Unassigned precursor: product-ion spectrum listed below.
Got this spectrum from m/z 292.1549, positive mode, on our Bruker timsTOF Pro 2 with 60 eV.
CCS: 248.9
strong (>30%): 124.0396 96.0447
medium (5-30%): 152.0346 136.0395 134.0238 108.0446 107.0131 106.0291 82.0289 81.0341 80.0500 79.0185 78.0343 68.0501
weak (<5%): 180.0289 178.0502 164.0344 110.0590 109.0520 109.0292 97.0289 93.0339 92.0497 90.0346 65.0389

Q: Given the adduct [M+H]+, what is the neutral mass? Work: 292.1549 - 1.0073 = 291.1476 Da.
Of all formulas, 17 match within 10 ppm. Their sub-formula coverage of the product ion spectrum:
C9H21N7O2S -0.4 ppm, 88%
C16H21NO4 +1.9 ppm, 100%
C10H22N5O3P +5.5 ppm, 86%
Looks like C16H21NO4 is the answer: fragments fit, +1.9 ppm, RDBE 7.
Fragment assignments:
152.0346 C7H6NO3+, loss of C9H16O
124.0396 C6H6NO2+, loss of C10H16O2
108.0446 C6H6NO+, loss of C10H16O3
107.0131 C6H3O2+, loss of C10H19NO2
106.0291 C6H4NO+, loss of C10H18O3
96.0447 C5H6NO+, loss of C11H16O3
81.0341 C5H5O+, loss of C11H17NO3
80.0500 C5H6N+, loss of C11H16O4
78.0343 C5H4N+, loss of C11H18O4
Substructures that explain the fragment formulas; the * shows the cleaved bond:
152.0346 *Nc1cc(C(=O)O)ccc1O*
96.0447 *NC(=O)C(*)C1CC1
81.0341 *C(=O)C(*)C1CC1
Formula C16H21NO4 - structure CC(C)Oc1ccc(C(=O)O)cc1NC(=O)C(C)C1CC1.
